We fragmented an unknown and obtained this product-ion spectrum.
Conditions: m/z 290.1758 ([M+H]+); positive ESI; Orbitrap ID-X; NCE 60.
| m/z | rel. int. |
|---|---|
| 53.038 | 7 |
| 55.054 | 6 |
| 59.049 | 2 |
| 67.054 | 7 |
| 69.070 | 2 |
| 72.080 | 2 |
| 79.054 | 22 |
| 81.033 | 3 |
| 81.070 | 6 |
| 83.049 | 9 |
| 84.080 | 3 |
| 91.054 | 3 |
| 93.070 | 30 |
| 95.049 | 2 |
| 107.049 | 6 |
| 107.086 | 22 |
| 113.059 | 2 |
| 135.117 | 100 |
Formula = C17H23NO3
Name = N-(adamantan-1-yl)-5-(methoxymethyl)furan-2-carboxamide
Smiles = O(C)Cc1ccc(C(=O)NC23CC4CC(CC(C4)C2)C3)o1
